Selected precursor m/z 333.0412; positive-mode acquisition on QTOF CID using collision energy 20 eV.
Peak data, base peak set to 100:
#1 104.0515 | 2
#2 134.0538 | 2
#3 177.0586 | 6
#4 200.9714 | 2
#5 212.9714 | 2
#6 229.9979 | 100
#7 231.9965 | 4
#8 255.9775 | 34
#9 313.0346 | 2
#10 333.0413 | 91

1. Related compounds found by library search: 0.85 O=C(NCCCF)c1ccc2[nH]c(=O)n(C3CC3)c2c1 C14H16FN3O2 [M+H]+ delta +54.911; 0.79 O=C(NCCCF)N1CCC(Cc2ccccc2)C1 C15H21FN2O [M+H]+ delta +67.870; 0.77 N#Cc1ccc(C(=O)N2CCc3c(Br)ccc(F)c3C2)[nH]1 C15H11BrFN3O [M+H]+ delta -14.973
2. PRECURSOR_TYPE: [M+H]+
3. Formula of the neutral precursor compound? C13H15BrF2N2O
4. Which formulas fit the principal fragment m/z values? 255.9775 C10H8BrFNO+, 229.9979 C9H10BrFN+, 177.0586 C10H8FNO+
5. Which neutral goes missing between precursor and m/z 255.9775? C3H8FN
6. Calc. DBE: 6
7. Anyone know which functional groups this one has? urea; benzene ring; aryl fluoride; aryl bromide
8. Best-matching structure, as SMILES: O=C(NCCCF)N1CCc2c(Br)ccc(F)c2C1
